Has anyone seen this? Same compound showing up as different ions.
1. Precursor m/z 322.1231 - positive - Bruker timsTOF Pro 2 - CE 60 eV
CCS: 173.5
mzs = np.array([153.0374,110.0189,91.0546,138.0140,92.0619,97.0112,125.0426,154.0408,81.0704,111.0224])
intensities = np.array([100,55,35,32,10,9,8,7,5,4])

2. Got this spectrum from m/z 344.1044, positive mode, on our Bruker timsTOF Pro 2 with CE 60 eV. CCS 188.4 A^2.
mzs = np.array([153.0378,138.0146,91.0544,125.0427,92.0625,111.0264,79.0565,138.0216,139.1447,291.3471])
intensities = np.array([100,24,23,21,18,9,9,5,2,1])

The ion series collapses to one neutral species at 321.1158 from 322.1231 as [M+H]+; 321.1152 from 344.1044 as [M+Na]+.
{"formula": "C15H19N3O3S", "fragments": "from the [M+Na]+ precursor, 153.0378 C8H9OS+; 125.0427 C7H9S+; 111.0264 C6H7S+", "smiles": "CCc1sc(C(=O)NC2(c3ncon3)CCOCC2)cc1C"}
